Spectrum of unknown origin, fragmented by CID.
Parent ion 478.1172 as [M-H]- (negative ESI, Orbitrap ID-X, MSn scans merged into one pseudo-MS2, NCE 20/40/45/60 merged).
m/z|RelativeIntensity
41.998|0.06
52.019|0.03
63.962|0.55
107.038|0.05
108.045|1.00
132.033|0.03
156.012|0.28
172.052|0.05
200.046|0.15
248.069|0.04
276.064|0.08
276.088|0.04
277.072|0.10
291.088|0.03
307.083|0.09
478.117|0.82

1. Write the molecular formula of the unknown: C23H21N5O5S
2. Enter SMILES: COc1ccccc1Oc1c(NS(=O)(=O)c2ccc(C)cn2)nc(-c2ccncc2)nc1OC
3. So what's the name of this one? Avosentan
